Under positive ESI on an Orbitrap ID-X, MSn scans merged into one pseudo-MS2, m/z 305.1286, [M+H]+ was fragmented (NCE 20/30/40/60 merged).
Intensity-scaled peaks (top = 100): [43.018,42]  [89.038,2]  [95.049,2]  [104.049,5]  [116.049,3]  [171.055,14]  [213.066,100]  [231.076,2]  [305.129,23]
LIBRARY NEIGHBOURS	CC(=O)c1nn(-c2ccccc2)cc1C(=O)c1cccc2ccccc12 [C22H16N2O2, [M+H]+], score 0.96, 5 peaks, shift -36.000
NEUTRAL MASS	304.1212
FORMULA	C19H16N2O2
SMILES	CC(=O)c1nn(-c2ccccc2)cc1C(=O)c1ccc(C)cc1
